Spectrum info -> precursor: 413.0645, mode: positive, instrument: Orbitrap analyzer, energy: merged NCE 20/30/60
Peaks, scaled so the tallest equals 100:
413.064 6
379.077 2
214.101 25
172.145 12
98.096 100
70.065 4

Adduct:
[M+H]+
Candidate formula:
C16H21BrN4O2S
For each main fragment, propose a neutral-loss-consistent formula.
214.101 C9H16N3OS+, 172.145 C8H18N3O+, 98.096 C6H12N+, 70.065 C4H8N+
Any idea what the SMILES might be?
O=C(CCN1CCCCC1)NNC(=S)NC(=O)c1ccc(Br)cc1
